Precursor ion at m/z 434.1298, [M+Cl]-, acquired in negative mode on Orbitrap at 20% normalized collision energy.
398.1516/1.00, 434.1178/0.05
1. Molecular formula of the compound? C22H18FN7
2. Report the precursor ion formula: C22H18ClFN7-
3. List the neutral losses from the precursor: ClH (hydrogen chloride) to 398.1516
4. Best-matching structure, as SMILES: Cc1cccc(-c2[nH]c(CNc3ccccc3F)nc2-c2ccc3ncnn3c2)n1
5. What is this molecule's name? vactosertib
